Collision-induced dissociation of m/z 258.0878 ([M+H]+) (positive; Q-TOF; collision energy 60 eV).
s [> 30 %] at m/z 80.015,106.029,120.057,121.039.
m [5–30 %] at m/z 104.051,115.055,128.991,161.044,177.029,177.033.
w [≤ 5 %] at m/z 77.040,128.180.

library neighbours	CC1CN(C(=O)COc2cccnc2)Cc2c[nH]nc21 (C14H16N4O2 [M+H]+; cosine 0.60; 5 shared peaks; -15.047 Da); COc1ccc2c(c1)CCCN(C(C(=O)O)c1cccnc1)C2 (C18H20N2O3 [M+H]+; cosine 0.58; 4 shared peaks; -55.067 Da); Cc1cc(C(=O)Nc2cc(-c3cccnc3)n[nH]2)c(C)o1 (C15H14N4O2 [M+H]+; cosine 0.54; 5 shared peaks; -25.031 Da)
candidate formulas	C8H14F3N3OS (-1.7 ppm), C13H11N3O3 (+1.9 ppm), C11H8FN7 (-7.8 ppm), C6H16FN5OS2 (+9.7 ppm); 22 CHNOPSFCl formulas within 10 ppm
formula	C13H11N3O3
fragments	121.039 C6H5N2O+, 106.029 C6H4NO+, 80.015 C4H2NO+
smiles	O=c1[nH]c2cc(-c3noc(C4CCC4)n3)ccc2o1
